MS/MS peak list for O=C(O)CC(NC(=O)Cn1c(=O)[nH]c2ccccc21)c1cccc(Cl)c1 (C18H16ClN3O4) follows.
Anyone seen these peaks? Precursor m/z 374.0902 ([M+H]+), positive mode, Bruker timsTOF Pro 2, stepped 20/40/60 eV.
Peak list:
- 30-100%: 119.0608 147.0561 175.0513
- 5-30%: 77.0386 113.0158 137.0160 140.0266 141.0110 165.0111 192.0778 314.0700
CCS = 188.6
